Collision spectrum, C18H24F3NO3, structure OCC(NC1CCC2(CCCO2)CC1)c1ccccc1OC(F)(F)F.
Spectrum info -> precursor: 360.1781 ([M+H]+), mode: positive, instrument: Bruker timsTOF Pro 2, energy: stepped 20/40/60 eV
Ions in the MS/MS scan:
over 30%: 91.0550,360.1792 [C18H25F3NO3+] | 5 to 30%: 77.0394,79.0550,93.0706,97.0655 [C6H9O+],119.0496 [C8H7O+],121.1017 [C9H13+],156.1389 [C9H18NO+] | up to 5%: 95.0862 [C7H11+],139.1120 [C9H15O+],185.0413 [C9H7F2O2+],222.0744 [C9H11F3NO2+]
